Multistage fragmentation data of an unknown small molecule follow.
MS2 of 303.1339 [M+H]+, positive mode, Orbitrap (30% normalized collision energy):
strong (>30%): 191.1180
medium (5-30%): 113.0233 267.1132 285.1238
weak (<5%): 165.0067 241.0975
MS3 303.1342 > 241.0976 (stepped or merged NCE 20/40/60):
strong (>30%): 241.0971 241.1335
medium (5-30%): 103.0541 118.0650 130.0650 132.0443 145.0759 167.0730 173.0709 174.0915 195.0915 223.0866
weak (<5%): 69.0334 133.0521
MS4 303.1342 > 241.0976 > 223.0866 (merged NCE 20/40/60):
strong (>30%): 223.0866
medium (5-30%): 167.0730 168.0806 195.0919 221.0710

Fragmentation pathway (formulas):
C16H19N2O4+ -(C2H6O2)-> C14H13N2O2+ -(H2O)-> C14H11N2O+
Q: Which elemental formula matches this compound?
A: C16H18N2O4
Q: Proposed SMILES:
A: O=C1CCCCN1c1cccc(NC(=O)C2(C(=O)O)CC2)c1
